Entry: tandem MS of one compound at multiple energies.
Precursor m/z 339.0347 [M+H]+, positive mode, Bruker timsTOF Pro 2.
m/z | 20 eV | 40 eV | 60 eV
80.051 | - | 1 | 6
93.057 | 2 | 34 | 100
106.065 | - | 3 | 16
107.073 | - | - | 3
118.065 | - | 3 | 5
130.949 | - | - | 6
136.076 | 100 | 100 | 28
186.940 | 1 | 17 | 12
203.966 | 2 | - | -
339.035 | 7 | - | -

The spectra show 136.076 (C8H10NO+) as the strongest signal at low energy, with 93.057 (C6H7N+) taking its place at high energy.
Question: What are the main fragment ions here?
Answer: 186.940 C6H4BrO2+; 136.076 C8H10NO+; 106.065 C7H8N+; 93.057 C6H7N+
Question: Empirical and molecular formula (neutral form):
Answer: C14H15BrN2O3
Question: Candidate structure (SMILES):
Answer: Cc1cc(Br)oc1C(=O)NC(CO)Cc1ccncc1
Question: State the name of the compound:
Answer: 5-bromo-N-[1-hydroxy-3-(pyridin-4-yl)propan-2-yl]-3-methylfuran-2-carboxamide
